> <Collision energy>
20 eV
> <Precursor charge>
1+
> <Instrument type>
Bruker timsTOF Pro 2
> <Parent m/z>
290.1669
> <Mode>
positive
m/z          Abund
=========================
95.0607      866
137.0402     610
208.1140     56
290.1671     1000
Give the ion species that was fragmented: [M+H]+. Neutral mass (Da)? 289.1590. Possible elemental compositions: C13H21F2N3O2 (-1.9 ppm), C16H20FN3O (+2.0 ppm), C19H19N3 (+6.0 ppm); 13 CHNOPSFCl formulas within 10 ppm. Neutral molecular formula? C16H20FN3O. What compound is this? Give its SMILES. c1ccc(C(=O)N(CCC)Cc2cnn(C)c2)c(F)c1C.
